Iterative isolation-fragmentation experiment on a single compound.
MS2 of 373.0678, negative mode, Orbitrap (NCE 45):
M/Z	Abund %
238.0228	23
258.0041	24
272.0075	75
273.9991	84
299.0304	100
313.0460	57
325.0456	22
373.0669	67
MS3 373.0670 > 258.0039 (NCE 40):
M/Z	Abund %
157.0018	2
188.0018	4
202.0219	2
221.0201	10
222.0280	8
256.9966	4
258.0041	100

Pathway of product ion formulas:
C15H13ClF3N4O2- -(C5H9NO2)-> C10H4ClF3N3-
Ionized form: [M-H]-
What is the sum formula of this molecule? C15H14ClF3N4O2
Structure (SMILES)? Cc1[nH]c2c(N3CCOC(CO)C3)c(C#N)c(C(F)(F)F)nc2c1Cl
